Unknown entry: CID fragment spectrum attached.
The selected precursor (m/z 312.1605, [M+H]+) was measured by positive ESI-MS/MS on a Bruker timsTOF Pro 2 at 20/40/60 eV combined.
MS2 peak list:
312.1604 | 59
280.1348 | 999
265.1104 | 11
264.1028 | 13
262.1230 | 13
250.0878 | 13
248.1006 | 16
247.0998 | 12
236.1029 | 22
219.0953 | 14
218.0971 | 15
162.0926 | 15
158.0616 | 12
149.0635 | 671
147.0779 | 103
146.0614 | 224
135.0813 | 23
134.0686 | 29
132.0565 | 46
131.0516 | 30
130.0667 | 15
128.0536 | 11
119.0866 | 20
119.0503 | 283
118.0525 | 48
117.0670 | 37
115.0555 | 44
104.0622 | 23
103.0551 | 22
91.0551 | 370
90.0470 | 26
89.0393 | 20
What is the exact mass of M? 311.1521
Which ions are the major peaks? 280.1348 C18H18NO2+; 119.0503 C8H7O+; 91.0551 C7H7+
Neutral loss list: CH4O (methanol) to 280.1348
Which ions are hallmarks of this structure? 91.0551 = benzyl/tropylium
Determine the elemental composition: C19H21NO3
Structure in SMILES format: COCc1ccccc1C(=O)N1CCc2cccc(OC)c2C1
